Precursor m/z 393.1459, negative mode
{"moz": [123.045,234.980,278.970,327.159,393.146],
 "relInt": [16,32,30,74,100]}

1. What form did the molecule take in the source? [M+Cl]-
2. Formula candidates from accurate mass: C16H26F4O4 (-0.6 ppm), C13H27FN2O8 (+3.8 ppm), C21H26O5 (-4.3 ppm); 30 CHNOPSFCl formulas within 5 ppm
3. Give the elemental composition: C21H26O5
4. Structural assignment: CC12C=CC(=O)C=C1CCC1C2C(=O)CC2(C)C1CCC2(O)C(=O)CO
5. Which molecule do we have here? prednisone
6. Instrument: Orbitrap ID-X
7. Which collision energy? stepped or merged NCE 20/30/60
